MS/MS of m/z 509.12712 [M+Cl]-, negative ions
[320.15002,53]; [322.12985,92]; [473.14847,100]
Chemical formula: C25H23ClN6O2. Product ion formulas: 473.14847 C25H22ClN6O2-, 322.12985 C17H16N5O2-. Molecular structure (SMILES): O=C(CCCc1nnc2c(=O)n(-c3ccc(Cl)cc3)ccn12)NCCc1c[nH]c2ccccc12. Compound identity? 4-[7-(4-CHLOROPHENYL)-8-OXO-7H,8H-[1,2,4]TRIAZOLO[4,3-A]PYRAZIN-3-YL]-N-[2-(1H-INDOL-3-YL)ETHYL]BUTANAMIDE. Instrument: Orbitrap ID-X. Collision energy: 30% (normalized).
